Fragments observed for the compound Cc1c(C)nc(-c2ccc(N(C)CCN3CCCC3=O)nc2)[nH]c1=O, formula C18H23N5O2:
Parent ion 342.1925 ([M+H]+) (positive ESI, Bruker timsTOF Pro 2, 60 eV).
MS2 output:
257.1408 = 354
241.1096 = 1000
229.1093 = 87
215.1062 = 73
204.1142 = 73
202.0984 = 70
201.0902 = 82
200.0827 = 144
160.0875 = 261
112.0765 = 912
84.0815 = 250
69.0342 = 61
